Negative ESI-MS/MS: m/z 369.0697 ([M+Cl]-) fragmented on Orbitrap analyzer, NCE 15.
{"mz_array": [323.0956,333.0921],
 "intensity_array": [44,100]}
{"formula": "C17H14N6S", "smiles": "c1ccc(CNc2nc(-c3cccc(-n4cnnn4)c3)cs2)cc1"}
